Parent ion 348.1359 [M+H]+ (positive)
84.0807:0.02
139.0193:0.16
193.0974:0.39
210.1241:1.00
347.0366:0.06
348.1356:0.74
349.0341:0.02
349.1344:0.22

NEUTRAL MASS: 347.1281
FORMULA: C17H18FN3O4
FRAGMENTS: 210.1241 C10H16N3O2+; 193.0974 C10H13N2O2+; 139.0193 C7H4FO2+
DIAGNOSTIC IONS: 84.0807 = tetrahydropyridinium (piperidine type)
SMILES: Cc1cc(C(=O)N2CCCC(NC(=O)c3cccc(F)c3O)C2)on1
NAME: 3-fluoro-2-hydroxy-N-[(3R)-1-(3-methyl-1,2-oxazole-5-carbonyl)piperidin-3-yl]benzamide
INSTRUMENT: Bruker timsTOF Pro 2
COLLISION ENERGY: 20 eV
CCS: 179.1
